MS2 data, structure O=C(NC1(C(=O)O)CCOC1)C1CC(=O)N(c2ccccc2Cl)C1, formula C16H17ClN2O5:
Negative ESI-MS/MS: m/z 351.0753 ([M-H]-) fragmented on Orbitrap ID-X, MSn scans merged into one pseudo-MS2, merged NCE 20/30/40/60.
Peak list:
40.019|6
41.998|5
52.019|8
56.050|4
68.051|9
96.045|100
97.030|9
98.025|8
108.045|4
126.012|7
130.051|10
138.056|53
168.067|10
180.066|8
224.056|6
351.075|30
